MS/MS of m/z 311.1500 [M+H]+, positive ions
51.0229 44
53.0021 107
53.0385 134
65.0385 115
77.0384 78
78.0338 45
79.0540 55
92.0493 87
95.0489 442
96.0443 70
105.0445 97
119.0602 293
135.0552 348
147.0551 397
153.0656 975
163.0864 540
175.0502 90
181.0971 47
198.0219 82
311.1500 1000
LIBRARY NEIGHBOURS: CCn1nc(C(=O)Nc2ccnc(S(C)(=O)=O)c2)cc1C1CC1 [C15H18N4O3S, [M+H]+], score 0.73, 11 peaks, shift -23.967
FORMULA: C17H18N4O2
SMILES: CCn1nc(C2CC2)cc1C(=O)N1CC(=O)Nc2ccccc21
INSTRUMENT: Orbitrap ID-X, MSn scans merged into one pseudo-MS2
COLLISION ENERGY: merged NCE 20/30/40/45/60
